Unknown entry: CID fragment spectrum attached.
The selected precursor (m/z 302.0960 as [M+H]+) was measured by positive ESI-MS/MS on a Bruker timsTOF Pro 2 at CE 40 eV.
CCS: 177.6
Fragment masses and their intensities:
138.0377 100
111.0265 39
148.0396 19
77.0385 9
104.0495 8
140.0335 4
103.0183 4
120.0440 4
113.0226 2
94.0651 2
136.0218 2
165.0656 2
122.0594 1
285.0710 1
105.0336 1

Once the [M+H]+ adduct is accounted for, M = 302.0960 - 1.0073 = 301.0887 Da.
formula_candidates=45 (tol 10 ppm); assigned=C15H15N3O2S; error=+0.7 ppm; rdbe=10
Product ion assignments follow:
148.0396 C8H6NO2+, loss of C7H10N2S
138.0377 C7H8NS+, loss of C8H8N2O2
111.0265 C6H7S+, loss of C9H9N3O2
104.0495 C7H6N+, loss of C8H10N2O2S
77.0385 C6H5+, loss of C9H11N3O2S; phenyl
Rough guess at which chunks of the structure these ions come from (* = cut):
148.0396 *C(=O)c1ccc(C(N)=O)cc1
138.0377 *C1CCc2ncsc2C1
77.0385 *c1ccc(*)cc1
Verdict: NC(=O)c1ccc(C(=O)NC2CCc3ncsc3C2)cc1 (formula C15H15N3O2S).
